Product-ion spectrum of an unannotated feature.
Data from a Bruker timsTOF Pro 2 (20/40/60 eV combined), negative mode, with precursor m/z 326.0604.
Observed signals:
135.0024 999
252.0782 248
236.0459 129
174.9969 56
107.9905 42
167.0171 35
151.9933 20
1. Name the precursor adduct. [M-H]-
2. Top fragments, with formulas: 174.9969 C8H3N2OS-; 135.0024 C6H3N2S-; 107.9905 C5H2NS-
3. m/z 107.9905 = C5H2NS-
4. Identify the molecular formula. C16H13N3O3S
5. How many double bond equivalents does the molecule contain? 12
6. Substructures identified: amide, methoxy, nitrile, thioether, benzene ring, pyridine
7. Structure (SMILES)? COc1ccc(C(=O)NC(=O)CSc2cc(C#N)ccn2)cc1
8. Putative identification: 2-[(4-cyanopyridin-2-yl)sulfanyl]-N-(4-methoxybenzoyl)acetamide
